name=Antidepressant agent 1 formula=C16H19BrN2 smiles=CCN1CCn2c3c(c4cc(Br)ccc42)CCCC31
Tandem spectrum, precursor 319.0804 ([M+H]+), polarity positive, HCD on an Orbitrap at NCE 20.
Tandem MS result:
184.112 197
225.139 89
239.155 99
240.162 785
276.039 255
319.081 999
